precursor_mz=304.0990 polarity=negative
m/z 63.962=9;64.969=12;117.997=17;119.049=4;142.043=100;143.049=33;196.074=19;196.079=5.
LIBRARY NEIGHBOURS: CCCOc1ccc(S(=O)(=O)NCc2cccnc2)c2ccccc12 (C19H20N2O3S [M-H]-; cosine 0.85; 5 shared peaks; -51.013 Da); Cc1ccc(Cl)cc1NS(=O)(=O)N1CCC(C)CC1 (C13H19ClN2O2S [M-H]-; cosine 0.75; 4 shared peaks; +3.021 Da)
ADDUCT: [M-H]-
CANDIDATE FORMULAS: C10H17FN5O3P (+3.2 ppm), C9H13F6N5 (-4.1 ppm), C16H19NO3S (-7.5 ppm), C9H21FNO7P (+7.6 ppm); 43 CHNOPSFCl formulas within 10 ppm
FORMULA: C16H19NO3S
RDBE: 8
SMILES: C=CCNS(=O)(=O)c1ccc(OCCC)c2ccccc12
NAME: N-(prop-2-en-1-yl)-4-propoxynaphthalene-1-sulfonamide
INSTRUMENT: Bruker timsTOF Pro 2
COLLISION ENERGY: 40 eV
CCS: 175.1
